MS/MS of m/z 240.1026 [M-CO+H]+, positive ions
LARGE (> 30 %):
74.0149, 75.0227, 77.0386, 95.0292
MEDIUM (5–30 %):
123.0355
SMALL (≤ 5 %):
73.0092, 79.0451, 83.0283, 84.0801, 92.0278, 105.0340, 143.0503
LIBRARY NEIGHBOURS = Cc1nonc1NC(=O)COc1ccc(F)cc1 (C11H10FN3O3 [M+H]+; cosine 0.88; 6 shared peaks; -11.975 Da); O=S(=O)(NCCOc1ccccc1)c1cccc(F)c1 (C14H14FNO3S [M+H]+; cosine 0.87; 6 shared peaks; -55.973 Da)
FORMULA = C13H14FNO4
PRECURSOR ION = C12H15FNO3+
RDBE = 7
SMILES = O=C(O)CN(C(=O)COc1ccccc1F)C1CC1
INSTRUMENT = Bruker timsTOF Pro 2
COLLISION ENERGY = 60 eV
CCS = 149.1
